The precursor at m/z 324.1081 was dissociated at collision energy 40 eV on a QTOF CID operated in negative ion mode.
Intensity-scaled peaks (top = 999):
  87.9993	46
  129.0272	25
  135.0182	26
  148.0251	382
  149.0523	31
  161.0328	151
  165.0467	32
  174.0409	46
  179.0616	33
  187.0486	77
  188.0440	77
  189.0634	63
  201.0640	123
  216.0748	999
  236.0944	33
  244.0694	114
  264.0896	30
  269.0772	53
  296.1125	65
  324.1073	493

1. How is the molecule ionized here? [M-H]-
2. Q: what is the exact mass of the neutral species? 325.1150
3. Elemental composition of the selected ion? C14H13F3N5O-
4. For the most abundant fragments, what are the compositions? 296.1125 C13H13F3N5-, 236.0944 C13H10N5-, 216.0748 C9H9F3N3-, 201.0640 C9H8F3N2-, 189.0634 C8H8F3N2-, 188.0440 C7H5F3N3-, 187.0486 C8H6F3N2-, 161.0328 C6H4F3N2-
5. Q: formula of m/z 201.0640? C9H8F3N2-
6. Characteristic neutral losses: CO (carbon monoxide) to 296.1125
7. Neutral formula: C14H14F3N5O
8. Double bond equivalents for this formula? 9
9. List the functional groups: amide, piperidine, imidazole, trifluoromethyl
10. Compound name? 2-{3-[5-(trifluoromethyl)-1H-imidazol-2-yl]piperidine-1-carbonyl}pyrazine
11. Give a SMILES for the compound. O=C(c1cnccn1)N1CCCC(c2ncc(C(F)(F)F)[nH]2)C1
